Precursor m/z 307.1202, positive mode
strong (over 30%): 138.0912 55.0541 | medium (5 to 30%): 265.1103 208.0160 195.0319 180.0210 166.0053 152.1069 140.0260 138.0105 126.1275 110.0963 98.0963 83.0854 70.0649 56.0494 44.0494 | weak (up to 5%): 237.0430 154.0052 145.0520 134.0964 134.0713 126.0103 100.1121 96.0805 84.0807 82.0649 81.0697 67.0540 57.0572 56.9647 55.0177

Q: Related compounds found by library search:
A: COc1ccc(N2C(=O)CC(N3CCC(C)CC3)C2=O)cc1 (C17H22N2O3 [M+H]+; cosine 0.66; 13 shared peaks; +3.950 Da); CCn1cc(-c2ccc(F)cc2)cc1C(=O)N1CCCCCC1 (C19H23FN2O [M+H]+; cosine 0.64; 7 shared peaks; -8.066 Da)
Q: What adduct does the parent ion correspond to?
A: [M+H]+
Q: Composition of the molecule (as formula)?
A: C16H19ClN2O2
Q: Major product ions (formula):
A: 208.0160 C10H7ClNO2+, 180.0210 C9H7ClNO+, 152.1069 C9H14NO+, 140.0260 C7H7ClN+, 138.0912 C8H12NO+, 110.0963 C7H12N+, 83.0854 C6H11+, 55.0541 C4H7+
Q: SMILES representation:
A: O=C1CC(N2CCCCCC2)C(=O)N1c1ccc(Cl)cc1
Q: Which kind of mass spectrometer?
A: Orbitrap ID-X
Q: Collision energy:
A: NCE 60
